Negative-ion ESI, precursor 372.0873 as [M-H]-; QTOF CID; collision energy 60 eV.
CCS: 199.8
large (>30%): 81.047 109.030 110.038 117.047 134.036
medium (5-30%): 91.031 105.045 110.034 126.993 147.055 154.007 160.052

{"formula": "C17H16ClN5O3", "smiles": "n1[nH]c(=O)ccc1-n1ncc(C(=O)NCc2cc(Cl)ccc2OC)c1C"}
